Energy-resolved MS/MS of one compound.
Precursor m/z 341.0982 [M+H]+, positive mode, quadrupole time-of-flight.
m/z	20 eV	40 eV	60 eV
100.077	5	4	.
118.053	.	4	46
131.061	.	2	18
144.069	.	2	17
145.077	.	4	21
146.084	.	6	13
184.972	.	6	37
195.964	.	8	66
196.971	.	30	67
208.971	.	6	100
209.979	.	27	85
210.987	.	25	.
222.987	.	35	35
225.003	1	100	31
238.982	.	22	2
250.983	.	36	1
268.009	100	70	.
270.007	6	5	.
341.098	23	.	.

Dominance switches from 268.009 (C10H11BrN3O+) to 208.971 (C8H6BrN2+) across the collision energy range.
Neutral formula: C14H21BrN4O
Inferred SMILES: CC(C)N(C)C(=O)N1CCCC(c2ncc(Br)cn2)C1
